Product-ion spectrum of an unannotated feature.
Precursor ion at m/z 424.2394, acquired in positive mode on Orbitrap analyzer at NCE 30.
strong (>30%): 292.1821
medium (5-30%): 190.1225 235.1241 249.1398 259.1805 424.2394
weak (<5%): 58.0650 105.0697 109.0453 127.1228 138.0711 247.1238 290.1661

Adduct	[M+H]+
Neutral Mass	423.2322
Precursor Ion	C25H31FN3O2+
Fragments	292.1821 C16H23FN3O+; 259.1805 C16H23N2O+; 249.1398 C14H18FN2O+; 235.1241 C13H16FN2O+; 190.1225 C12H16NO+; 127.1228 C7H15N2+
Formula	C25H30FN3O2
Rdbe	12
Groups	amide; lactam; tertiary amine; benzene ring; aryl fluoride
Name	1-[(4-FLUOROPHENYL)METHYL]-3-{4-[2-(3-METHYLPHENYL)ACETYL]-1,4-DIAZEPAN-1-YL}PYRROLIDIN-2-ONE
Smiles	Cc1cccc(CC(=O)N2CCCN(C3CCN(Cc4ccc(F)cc4)C3=O)CC2)c1
